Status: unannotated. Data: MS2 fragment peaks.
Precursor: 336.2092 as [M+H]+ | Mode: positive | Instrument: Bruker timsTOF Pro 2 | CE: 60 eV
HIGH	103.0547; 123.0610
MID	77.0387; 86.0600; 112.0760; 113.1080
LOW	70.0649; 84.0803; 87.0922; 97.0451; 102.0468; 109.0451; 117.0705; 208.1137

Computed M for [M+H]+: 336.2092 - 1.0073 = 335.2019
10 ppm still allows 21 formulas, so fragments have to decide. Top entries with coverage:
C11H26FN9S +1.0 ppm, 60%
C18H26FN3O2 +3.0 ppm, 100%
C11H23F2N9O +7.6 ppm, 63%
C13H24F3N7 -7.8 ppm, 61%
C23H26FN -9.0 ppm, 91%
Since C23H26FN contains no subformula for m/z 86.0600, and C18H26FN3O2 yields C4H8NO+, the latter is preferred.
Taking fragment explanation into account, C18H26FN3O2 ranks highest (+3.0 ppm; RDBE 7).
Reading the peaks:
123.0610 C8H8F+, loss of C10H19N3O2
113.1080 C6H13N2+, loss of C12H14FNO2
112.0760 C6H10NO+, loss of C12H17FN2O
109.0451 C7H6F+, loss of C11H21N3O2; fluorobenzyl
103.0547 C8H7+, loss of C10H20FN3O2
86.0600 C4H8NO+, loss of C14H19FN2O
77.0387 C6H5+, loss of C12H22FN3O2; phenyl
Annotation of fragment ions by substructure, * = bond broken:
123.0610 *C(C)c1ccccc1F
113.1080 *CCN1CCN(*)CC1
109.0451 *C(*)c1ccccc1F
103.0547 *c1ccccc1C(*)C
These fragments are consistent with N-[2-(4-acetylpiperazin-1-yl)ethyl]-3-(2-fluorophenyl)butanamide, C18H26FN3O2 (CC(=O)N1CCN(CCNC(=O)CC(C)c2ccccc2F)CC1).
